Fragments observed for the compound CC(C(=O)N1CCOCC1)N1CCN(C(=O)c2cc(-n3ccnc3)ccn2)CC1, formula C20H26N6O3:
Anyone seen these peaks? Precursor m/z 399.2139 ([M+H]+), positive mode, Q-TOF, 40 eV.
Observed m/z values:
- Dominant, >30%: 215.0932 [C11H11N4O+]; 284.1512 [C15H18N5O+]; 112.0999 [C6H12N2+]; 241.1093 [C13H13N4O+]
- Intermediate, 5-30%: 144.0562 [C8H6N3+]
- Minor, <5%: 211.0979 [C12H11N4+]
CCS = 207.0
